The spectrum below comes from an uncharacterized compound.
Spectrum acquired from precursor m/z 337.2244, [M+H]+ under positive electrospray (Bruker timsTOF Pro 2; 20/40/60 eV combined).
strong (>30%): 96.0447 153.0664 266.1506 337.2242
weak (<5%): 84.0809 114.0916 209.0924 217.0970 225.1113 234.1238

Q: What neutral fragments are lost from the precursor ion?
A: C4H9N (pyrrolidine) to 266.1506
Q: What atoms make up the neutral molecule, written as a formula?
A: C17H28N4O3
Q: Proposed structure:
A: c1(=O)n(C)cc(CN2CC(OC)CC2CN2CCCC2)c(=O)n1C
